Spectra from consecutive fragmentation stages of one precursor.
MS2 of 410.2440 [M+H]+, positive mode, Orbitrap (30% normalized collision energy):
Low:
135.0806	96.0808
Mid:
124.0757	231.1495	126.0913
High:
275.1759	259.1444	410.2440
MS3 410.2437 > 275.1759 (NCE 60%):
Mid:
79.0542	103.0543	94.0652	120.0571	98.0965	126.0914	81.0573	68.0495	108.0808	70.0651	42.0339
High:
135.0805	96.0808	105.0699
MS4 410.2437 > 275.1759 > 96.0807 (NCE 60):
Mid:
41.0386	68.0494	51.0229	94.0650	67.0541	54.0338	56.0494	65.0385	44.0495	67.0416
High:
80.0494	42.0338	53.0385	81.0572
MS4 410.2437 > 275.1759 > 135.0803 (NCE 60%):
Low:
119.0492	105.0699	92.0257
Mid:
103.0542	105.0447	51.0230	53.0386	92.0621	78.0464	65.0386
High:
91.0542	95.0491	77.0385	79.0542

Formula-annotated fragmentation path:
C24H32N3O3+ -(C8H9NO)-> C16H23N2O2+ -(C10H13NO2)-> C6H10N+
C24H32N3O3+ -(C8H9NO)-> C16H23N2O2+ -(C7H12N2O)-> C9H11O+
Formula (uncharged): C24H31N3O3
Proposed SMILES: COc1ccc(CCNC(=O)C2CCN(CC(=O)Nc3ccc(C)cc3)CC2)cc1
